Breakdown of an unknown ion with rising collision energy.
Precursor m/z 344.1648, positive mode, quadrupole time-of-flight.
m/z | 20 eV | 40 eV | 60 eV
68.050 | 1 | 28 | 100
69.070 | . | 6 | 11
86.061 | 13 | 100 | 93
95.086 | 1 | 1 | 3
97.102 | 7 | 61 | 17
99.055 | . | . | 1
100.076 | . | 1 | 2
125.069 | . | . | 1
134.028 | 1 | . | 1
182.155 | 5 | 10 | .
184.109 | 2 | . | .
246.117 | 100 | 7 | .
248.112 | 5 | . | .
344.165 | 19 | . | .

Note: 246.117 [C11H20NO3S+] is the top peak at low CE, replaced by 68.050 [C4H6N+] once the energy is high.
- Adduct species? [M+H]+
- Elemental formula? C15H25N3O4S
- Deduced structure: CCc1noc(C2CC(O)CN2S(=O)(=O)CC2CCCCC2)n1
